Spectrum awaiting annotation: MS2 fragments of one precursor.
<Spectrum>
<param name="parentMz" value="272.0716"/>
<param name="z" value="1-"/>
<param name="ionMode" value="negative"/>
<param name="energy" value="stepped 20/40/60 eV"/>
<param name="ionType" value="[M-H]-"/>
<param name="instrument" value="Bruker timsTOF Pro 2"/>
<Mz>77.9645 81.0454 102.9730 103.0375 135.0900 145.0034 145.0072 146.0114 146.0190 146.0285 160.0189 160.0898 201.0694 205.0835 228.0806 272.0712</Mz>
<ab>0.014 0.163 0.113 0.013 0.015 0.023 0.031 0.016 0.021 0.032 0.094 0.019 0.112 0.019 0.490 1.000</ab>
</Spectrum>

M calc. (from [M-H]-): 272.0716 + 1.0073 = 273.0789 Da
36 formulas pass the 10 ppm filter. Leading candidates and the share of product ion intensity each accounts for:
C9H13FN5O2P -0.8 ppm, 88%
C10H15N3O4S +2.0 ppm, 98%
C7H16FN3O5S -2.2 ppm, 98%
C6H14F2N5O3P -5.0 ppm, 88%
Equal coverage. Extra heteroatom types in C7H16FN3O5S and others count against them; C10H15N3O4S stands (+2.0 ppm, RDBE 5).
With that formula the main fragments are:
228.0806 C9H14N3O2S-, loss of carbon dioxide (CO2)
201.0694 C8H13N2O2S-, loss of C2HNO2
160.0189 C4H6N3O2S-, loss of C6H8O2
146.0285 C5H8NO2S-, loss of C5H6N2O2
145.0072 C4H5N2O2S-, loss of C6H9NO2
102.9730 C2HNO2S-, loss of C8H13N2O2
81.0454 C4H5N2-, loss of C6H9NO4S
Matched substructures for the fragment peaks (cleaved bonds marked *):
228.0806 *C1CCN(S(=O)(=O)c2cnn(C)c2)CC1
160.0189 *N(*)S(=O)(=O)c1cnn(C)c1
146.0285 *C1CCN(S(*)(=O)=O)CC1
145.0072 *S(=O)(=O)c1cnn(C)c1
The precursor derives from 1-[(1-methyl-1H-pyrazol-4-yl)sulfonyl]piperidine-4-carboxylic acid (C10H15N3O4S), SMILES Cn1cc(S(=O)(=O)N2CCC(C(=O)O)CC2)cn1.
